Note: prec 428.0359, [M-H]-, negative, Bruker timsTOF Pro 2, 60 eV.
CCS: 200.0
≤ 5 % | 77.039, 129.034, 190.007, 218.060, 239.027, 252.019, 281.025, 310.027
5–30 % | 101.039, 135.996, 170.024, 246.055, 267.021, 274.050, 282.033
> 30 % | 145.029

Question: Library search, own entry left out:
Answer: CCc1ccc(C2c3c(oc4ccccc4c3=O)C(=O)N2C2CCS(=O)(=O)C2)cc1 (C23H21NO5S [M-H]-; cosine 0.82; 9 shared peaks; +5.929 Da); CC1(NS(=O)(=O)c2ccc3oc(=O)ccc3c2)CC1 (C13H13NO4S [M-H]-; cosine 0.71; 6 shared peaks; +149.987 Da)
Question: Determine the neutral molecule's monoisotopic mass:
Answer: 429.0438
Question: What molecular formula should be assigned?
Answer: C21H16ClNO5S
Question: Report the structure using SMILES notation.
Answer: O=C1c2oc3ccccc3c(=O)c2C(c2ccc(Cl)cc2)N1C1CCS(=O)(=O)C1
